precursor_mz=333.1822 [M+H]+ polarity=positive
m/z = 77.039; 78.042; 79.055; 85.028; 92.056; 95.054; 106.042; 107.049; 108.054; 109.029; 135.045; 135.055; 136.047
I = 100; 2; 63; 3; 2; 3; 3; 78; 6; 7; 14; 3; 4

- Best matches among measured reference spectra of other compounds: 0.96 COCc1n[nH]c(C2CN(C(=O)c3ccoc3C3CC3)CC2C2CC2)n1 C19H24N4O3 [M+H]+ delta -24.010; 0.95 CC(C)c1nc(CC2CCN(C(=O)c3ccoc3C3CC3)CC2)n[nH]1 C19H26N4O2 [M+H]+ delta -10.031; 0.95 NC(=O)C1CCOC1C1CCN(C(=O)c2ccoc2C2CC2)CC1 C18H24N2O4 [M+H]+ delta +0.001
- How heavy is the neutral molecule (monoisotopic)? 332.1736
- Which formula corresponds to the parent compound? C18H24N2O4
- Structure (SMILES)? NC(=O)C1CCC(C2CCN(C(=O)c3ccoc3C3CC3)CC2)O1
- Which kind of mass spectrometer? Bruker timsTOF Pro 2
- Which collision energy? 60 eV
- CCS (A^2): 173.8
